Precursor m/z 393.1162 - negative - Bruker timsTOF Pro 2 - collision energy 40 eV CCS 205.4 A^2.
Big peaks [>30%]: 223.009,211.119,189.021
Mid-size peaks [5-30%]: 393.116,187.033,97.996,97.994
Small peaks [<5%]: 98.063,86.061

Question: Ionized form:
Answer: [M-H]-
Question: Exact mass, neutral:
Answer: 394.1230
Question: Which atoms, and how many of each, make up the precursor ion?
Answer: C18H22ClN4O2S-
Question: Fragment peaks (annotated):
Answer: 187.033 C10H7N2S-, 98.063 C5H8NO-, 97.994 C3H2N2S-
Question: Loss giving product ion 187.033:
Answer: C8H15ClN2O2
Question: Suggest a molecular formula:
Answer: C18H23ClN4O2S
Question: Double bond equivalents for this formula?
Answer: 9
Question: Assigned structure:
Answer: CN(C)CC1CN(C(=O)Nc2ncc(Cc3ccccc3Cl)s2)CCO1
